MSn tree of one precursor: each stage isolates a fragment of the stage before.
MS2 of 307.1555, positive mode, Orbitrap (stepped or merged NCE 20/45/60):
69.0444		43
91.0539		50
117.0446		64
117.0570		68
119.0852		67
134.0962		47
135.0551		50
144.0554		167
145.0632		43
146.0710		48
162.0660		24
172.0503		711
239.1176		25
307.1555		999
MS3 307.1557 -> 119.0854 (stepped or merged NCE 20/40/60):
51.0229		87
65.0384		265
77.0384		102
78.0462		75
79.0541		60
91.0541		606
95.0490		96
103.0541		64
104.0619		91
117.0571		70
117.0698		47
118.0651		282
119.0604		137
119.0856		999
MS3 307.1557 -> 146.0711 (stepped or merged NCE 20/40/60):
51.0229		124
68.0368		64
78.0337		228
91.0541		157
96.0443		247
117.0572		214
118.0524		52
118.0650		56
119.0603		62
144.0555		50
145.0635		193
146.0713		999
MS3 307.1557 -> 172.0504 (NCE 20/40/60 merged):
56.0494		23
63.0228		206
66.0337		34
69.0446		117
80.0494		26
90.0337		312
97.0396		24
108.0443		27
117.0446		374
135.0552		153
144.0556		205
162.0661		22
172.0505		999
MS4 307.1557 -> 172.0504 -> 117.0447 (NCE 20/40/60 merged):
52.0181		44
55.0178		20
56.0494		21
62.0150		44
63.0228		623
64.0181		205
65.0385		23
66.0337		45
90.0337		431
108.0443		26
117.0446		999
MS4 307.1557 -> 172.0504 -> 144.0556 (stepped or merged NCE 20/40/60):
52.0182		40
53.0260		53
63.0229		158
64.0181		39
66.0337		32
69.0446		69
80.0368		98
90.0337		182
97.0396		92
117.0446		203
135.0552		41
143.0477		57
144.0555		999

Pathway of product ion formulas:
C18H19N4O+ -(C9H8N4O)-> C9H11+
C18H19N4O+ -(C10H11NO)-> C8H8N3+
C18H19N4O+ -(C9H13N)-> C9H6N3O+ -(C2HNO)-> C7H5N2+
C18H19N4O+ -(C9H13N)-> C9H6N3O+ -(CO)-> C8H6N3+
Identify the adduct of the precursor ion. [M+H]+. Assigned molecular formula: C18H18N4O. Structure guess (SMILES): Cc1cc(C)c(NC(=O)c2ccc(-n3cccn3)nc2)c(C)c1.
